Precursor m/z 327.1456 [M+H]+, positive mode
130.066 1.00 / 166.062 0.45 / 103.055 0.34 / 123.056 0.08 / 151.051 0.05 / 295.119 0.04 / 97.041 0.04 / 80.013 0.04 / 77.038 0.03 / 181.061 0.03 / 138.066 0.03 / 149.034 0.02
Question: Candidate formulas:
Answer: C17H18N4O3 (+1.3 ppm), C12H21F3N4OS (-1.5 ppm), C14H25ClF2N2S (-3.6 ppm), C12H27ClN4S2 (+5.4 ppm), C13H24ClFN2O4 (-7.8 ppm); 46 CHNOPSFCl formulas within 10 ppm
Question: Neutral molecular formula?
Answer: C17H18N4O3
Question: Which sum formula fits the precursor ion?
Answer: C17H19N4O3+
Question: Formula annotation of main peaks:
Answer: 166.062 C7H8N3O2+, 130.066 C9H8N+, 103.055 C8H7+
Question: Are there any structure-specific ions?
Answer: 77.038 = phenyl
Question: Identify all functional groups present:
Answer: amide, methoxy, nitrile, benzene ring
Question: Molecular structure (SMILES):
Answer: O=c1ccc(C(=O)NC(C)c2ccc(C#N)cc2)nn1CCOC
Question: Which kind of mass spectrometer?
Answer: Bruker timsTOF Pro 2
Question: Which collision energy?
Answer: 40 eV
Question: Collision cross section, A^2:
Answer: 188.1
